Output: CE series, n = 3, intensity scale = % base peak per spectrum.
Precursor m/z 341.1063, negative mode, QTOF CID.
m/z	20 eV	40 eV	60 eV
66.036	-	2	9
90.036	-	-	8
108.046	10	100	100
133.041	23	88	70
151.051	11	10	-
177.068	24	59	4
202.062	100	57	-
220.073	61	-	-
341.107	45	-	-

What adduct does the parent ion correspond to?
[M-H]-
Dominant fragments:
202.062 C10H8N3O2-; 151.051 C7H7N2O2-; 133.041 C7H5N2O-
Formula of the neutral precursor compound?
C17H15FN4O3
Tentative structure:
c1cc(C(=O)NC(C)c2nc(-c3cccc(F)c3)no2)c(=O)[nH]c1C
